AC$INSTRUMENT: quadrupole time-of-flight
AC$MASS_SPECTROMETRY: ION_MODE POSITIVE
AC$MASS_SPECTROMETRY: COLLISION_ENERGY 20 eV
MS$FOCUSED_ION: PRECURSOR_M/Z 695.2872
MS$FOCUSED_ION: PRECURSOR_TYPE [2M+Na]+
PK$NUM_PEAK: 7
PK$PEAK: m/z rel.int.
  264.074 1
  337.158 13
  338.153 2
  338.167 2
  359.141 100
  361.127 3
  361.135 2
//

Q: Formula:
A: C17H24N2O3S
